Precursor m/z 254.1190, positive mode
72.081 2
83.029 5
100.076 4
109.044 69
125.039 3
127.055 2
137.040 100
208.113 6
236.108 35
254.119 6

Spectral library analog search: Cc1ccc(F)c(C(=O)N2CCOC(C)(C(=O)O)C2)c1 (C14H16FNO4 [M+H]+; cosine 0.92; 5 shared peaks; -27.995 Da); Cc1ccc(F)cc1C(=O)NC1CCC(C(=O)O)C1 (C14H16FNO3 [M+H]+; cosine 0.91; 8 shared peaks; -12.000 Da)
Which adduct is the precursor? [M+H]+
Formula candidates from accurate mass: C13H16FNO3 (+1.2 ppm), C11H18F3NS (+2.0 ppm), C9H15N7S (+3.0 ppm); 8 CHNOPSFCl formulas within 5 ppm
What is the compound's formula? C13H16FNO3
What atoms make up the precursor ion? C13H17FNO3+
SMILES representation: Cc1cc(F)ccc1C(=O)NCC(C)(C)C(=O)O
MS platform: Orbitrap ID-X
Which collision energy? NCE 15/20/60 merged
